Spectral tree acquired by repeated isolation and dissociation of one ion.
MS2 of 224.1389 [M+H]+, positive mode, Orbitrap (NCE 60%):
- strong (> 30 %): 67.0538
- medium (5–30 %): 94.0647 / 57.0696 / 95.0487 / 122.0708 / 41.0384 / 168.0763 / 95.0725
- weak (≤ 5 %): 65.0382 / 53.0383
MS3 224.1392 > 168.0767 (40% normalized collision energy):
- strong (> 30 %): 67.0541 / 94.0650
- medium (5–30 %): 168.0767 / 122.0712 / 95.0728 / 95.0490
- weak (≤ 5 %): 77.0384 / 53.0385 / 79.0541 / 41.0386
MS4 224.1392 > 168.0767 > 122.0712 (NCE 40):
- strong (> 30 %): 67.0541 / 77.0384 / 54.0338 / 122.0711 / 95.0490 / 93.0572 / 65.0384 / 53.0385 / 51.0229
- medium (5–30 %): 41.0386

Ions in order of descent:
C11H18N3O2+ -(C4H8)-> C7H10N3O2+ -(CH2O2)-> C6H8N3+
Which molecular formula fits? C11H17N3O2
Canonical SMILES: CC(C)Cn1nnc2c1CC(C(=O)O)CC2
Compound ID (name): 1-(2-methylpropyl)-4,5,6,7-tetrahydro-1H-1,2,3-benzotriazole-6-carboxylic acid
